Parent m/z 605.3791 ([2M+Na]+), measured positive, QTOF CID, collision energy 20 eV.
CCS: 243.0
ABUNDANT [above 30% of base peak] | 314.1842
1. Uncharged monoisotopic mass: 291.1947
2. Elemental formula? C16H25N3O2
